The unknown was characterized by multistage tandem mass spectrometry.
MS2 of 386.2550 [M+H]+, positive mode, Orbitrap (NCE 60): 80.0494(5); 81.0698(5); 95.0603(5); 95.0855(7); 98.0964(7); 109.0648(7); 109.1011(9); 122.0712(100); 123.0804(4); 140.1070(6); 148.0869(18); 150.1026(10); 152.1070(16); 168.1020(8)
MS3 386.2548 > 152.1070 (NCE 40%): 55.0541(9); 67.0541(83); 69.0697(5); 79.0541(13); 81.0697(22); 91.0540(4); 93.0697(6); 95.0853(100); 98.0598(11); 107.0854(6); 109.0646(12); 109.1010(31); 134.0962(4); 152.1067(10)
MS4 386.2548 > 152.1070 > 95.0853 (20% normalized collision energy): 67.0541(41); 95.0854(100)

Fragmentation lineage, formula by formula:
C21H32N5O2+ -(C12H18N4O)-> C9H14NO+ -(C2H3NO)-> C7H11+
{"formula": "C21H31N5O2", "class": "Piperazines", "smiles": "O=C1CC2(CCCC2)CC(=O)N1CCCCN1CCN(c2ncccn2)CC1", "name": "buspirone"}
